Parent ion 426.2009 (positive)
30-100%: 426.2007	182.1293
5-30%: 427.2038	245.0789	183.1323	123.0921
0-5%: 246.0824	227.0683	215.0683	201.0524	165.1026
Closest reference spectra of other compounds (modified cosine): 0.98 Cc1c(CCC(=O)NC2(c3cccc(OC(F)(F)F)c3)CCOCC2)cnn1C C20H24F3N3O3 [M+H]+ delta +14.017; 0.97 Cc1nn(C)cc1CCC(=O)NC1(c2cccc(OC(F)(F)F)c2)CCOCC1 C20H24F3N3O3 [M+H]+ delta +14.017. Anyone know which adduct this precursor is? [M+H]+. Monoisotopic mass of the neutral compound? 425.1926. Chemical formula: C21H26F3N3O3. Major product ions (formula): 245.0789 C12H12F3O2+, 182.1293 C9H16N3O+, 123.0921 C7H11N2+. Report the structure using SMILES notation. Cc1n[nH]c(C)c1C(C)CC(=O)NC1(c2cccc(OC(F)(F)F)c2)CCOCC1. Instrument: Bruker timsTOF Pro 2. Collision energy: 20 eV. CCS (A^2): 191.3.
